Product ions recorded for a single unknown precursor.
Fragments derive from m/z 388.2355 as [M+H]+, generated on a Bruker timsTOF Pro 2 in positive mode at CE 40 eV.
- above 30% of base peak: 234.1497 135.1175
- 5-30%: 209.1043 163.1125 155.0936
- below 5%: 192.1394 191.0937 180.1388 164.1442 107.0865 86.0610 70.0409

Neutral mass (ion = [M+H]+): 388.2355 - 1.0073 = 387.2282 Da.
Filtering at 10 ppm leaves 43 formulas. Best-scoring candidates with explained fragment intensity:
C17H30FN5O4 +0.1 ppm, 100%
C18H34N3O4P -1.2 ppm, 100%
C20H29N5O3 +3.1 ppm, 100%
C15H30ClN9O +5.3 ppm, 100%
Tie-break: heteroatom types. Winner C20H29N5O3 (+3.1 ppm, RDBE 9); runner-up C17H30FN5O4 needs more element kinds.
Subformula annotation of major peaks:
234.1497 C14H20NO2+, loss of C6H10N4O
209.1043 C9H13N4O2+, loss of C11H17NO
163.1125 C11H15O+, loss of C9H15N5O2
155.0936 C6H11N4O+, loss of C14H19NO2
135.1175 C10H15+, loss of C10H15N5O3
Pieces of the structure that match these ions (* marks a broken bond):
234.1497 *C(=O)CCNC(=O)C12CC3CC(CC(C3)C1)C2
209.1043 *CCC(=O)N1CCOCC1c1nc[nH]n1
163.1125 *C(=O)C12CC3CC(CC(C3)C1)C2
155.0936 *N1CCOCC1c1nc[nH]n1
Matched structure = N-{3-oxo-3-[3-(1H-1,2,4-triazol-3-yl)morpholin-4-yl]propyl}adamantane-1-carboxamide, C20H29N5O3, O=C(CCNC(=O)C12CC3CC(CC(C3)C1)C2)N1CCOCC1c1nc[nH]n1
